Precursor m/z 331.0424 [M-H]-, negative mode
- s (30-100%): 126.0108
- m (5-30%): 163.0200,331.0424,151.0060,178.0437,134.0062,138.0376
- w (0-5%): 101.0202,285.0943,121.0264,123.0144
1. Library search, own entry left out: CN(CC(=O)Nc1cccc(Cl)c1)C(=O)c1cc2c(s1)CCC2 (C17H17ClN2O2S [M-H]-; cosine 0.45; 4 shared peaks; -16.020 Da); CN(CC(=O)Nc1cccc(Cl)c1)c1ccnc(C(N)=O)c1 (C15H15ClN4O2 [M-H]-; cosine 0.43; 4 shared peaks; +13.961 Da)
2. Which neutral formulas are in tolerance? C13H6F6N4 (0.0 ppm), C15H13ClN4OS (-0.6 ppm), C12H10F6O4 (+4.1 ppm); 51 CHNOPSFCl formulas within 5 ppm
3. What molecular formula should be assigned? C15H13ClN4OS
4. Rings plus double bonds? 11
5. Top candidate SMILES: Cn1c(=NNC(=O)Nc2ccc(Cl)cc2)sc2ccccc21
6. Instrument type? Orbitrap ID-X
7. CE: merged NCE 20/30/60
